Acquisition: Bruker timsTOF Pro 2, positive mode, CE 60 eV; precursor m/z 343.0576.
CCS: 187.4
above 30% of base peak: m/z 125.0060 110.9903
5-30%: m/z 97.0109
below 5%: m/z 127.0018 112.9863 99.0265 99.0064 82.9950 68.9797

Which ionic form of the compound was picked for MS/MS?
[M+H]+
Molecular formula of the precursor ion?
C17H15N2O2S2+
If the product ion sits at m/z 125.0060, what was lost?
C11H10N2OS
Molecular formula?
C17H14N2O2S2
How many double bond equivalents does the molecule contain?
12
SMILES:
Cc1ccsc1C(=O)Nc1ccc(NC(=O)c2cccs2)cc1
Best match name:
3-methyl-N-[4-(thiophene-2-amido)phenyl]thiophene-2-carboxamide
